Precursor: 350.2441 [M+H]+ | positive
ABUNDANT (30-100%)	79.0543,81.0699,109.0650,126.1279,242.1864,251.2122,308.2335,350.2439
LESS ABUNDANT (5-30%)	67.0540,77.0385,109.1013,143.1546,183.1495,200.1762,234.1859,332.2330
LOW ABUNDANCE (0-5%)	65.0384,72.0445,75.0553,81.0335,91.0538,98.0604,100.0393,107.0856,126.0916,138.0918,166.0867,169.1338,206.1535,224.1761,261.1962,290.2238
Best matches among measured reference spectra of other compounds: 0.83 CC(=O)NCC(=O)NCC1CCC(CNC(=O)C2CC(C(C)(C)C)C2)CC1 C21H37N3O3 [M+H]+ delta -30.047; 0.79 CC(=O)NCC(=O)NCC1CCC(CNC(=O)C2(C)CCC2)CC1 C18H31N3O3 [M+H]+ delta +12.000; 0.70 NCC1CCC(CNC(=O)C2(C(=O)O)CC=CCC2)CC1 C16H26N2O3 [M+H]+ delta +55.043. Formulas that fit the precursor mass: C19H31N3O3 (+0.8 ppm), C17H33F2N3S (+1.4 ppm), C16H32FN3O4 (-2.5 ppm), C19H34ClF2N (+5.8 ppm), C16H35N3O3S (-8.8 ppm); 17 CHNOPSFCl formulas within 10 ppm. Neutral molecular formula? C19H31N3O3. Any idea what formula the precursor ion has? C19H32N3O3+. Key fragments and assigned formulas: 308.2335 C17H30N3O2+, 251.2122 C15H27N2O+, 242.1864 C12H24N3O2+, 143.1546 C8H19N2+, 126.1279 C8H16N+, 109.0650 C7H9O+, 81.0699 C6H9+, 79.0543 C6H7+. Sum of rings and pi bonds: 6. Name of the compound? N-{[(1r,4r)-4-[(2-acetamidoacetamido)methyl]cyclohexyl]methyl}spiro[2.3]hexane-1-carboxamide. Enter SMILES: CC(=O)NCC(=O)NCC1CCC(CNC(=O)C2CC23CCC3)CC1. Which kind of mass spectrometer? Bruker timsTOF Pro 2. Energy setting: stepped 20/40/60 eV. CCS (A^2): 184.2.
